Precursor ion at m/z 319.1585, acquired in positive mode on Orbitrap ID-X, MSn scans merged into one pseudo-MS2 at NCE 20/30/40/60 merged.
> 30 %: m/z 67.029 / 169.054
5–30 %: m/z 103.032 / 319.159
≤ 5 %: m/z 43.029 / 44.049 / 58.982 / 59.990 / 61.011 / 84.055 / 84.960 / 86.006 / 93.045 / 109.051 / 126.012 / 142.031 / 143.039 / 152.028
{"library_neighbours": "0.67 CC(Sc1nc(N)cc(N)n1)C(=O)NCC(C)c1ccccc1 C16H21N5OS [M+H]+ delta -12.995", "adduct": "[M+H]+", "neutral_mass": "318.1514", "candidate_formulas": "C16H22N4OS (-0.7 ppm), C10H21F3N4O4 (-0.8 ppm), C12H25ClF2N2O3 (-3.0 ppm); 17 CHNOPSFCl formulas within 5 ppm", "formula": "C16H22N4OS", "groups": "thioether, benzene ring, pyrimidine", "smiles": "c1(SCCOc2cc(C)ccc2C(C)C)nc(N)cc(N)n1"}
